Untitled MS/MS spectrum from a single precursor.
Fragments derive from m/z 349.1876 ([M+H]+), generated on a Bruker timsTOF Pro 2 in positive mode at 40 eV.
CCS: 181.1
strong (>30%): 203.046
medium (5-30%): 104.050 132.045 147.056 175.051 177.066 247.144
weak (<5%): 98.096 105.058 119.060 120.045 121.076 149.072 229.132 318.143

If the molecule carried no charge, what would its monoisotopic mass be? 348.1798. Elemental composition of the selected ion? C17H25N4O4+. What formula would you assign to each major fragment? 203.046 C10H7N2O3+; 177.066 C9H9N2O2+; 175.051 C9H7N2O2+; 147.056 C8H7N2O+; 132.045 C8H6NO+. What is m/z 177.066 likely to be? C9H9N2O2+. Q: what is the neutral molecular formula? C17H24N4O4. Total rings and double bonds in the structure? 8. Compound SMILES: CNC(=O)NC(=O)CNc1cccc(C(=O)N2CCCC(CO)C2)c1.
